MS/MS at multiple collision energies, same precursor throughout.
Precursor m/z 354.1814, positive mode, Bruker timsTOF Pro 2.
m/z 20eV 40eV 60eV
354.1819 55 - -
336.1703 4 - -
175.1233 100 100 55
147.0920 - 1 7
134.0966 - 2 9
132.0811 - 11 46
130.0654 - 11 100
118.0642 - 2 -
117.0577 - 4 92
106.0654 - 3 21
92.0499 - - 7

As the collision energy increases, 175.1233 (C11H15N2+) gives way to 130.0654 (C9H8N+) as the dominant ion.
1. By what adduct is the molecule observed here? [M+H]+
2. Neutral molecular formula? C20H23N3O3
3. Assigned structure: CC(C(=O)NCc1ccc(C(=O)O)cc1)N1CCC(c2cccnc2)C1
